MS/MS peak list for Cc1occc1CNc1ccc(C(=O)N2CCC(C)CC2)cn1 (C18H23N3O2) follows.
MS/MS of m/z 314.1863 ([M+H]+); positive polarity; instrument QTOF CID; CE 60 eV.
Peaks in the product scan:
m/z | 78.0340 | 82.0286 | 95.0496 | 98.0967 | 106.0291 | 121.0402 | 123.0558 | 135.0557
INTENSITY | 17.0 | 6.9 | 100.0 | 9.9 | 13.1 | 6.4 | 14.6 | 11.6
label | C5H4N+ | C4H4NO+ | C6H7O+ | C6H12N+ | C6H4NO+ | C6H5N2O+ | C6H7N2O+ | C7H7N2O+
Ion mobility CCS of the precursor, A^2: 182.7
